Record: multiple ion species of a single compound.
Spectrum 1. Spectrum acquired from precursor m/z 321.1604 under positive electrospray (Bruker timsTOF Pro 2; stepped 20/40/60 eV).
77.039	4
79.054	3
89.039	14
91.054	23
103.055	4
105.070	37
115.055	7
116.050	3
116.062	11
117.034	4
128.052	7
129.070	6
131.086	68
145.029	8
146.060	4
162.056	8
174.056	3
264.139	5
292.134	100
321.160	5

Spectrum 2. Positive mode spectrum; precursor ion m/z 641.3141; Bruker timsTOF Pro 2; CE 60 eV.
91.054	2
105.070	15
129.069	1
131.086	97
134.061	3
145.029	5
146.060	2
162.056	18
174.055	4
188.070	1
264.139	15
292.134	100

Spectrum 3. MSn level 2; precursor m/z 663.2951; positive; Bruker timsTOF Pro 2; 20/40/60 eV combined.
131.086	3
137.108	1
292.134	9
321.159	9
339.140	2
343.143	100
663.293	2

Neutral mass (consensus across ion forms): 320.1531 from 321.1604 as [M+H]+, 320.1534 from 641.3141 as [2M+H]+, 320.1529 from 663.2951 as [2M+Na]+
formula	C20H20N2O2
fragments	from the [2M+Na]+ precursor, 343.143 C20H20N2NaO2+, 292.134 C19H18NO2+, 131.086 C10H11+
smiles	O=C1NCC(C(=O)N2CCCc3ccccc3C2)c2ccccc21
